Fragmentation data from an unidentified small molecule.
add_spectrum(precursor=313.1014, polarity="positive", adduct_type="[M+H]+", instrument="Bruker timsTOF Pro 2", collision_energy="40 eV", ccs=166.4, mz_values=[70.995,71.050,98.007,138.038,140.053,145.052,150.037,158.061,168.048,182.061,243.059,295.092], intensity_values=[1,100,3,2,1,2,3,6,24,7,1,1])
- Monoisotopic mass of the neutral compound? 312.0932
- Peak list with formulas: 168.048 C8H10NOS+, 158.061 C10H8NO+, 150.037 C8H8NS+, 98.007 C4H4NS+, 71.050 C4H7O+
- Calculated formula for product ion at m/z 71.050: C4H7O+
- Mass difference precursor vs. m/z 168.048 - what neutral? C9H7NO
- Which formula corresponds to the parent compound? C17H16N2O2S
- Structure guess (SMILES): c1cnc2c(OCc3csc(C4CCCO4)n3)cccc2c1
